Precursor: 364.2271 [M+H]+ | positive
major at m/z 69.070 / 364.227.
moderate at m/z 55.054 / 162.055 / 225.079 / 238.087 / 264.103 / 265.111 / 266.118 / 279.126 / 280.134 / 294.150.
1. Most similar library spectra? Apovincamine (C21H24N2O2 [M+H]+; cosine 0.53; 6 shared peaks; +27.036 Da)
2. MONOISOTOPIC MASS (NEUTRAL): 363.2198
3. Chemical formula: C24H29NO2
4. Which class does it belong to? Tetralins
5. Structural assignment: Cc1cc2c(cc1C1(c3ccc(C(=O)O)cn3)CC1)C(C)(C)CCC2(C)C
6. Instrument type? Orbitrap ID-X
7. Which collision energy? merged NCE 20/60
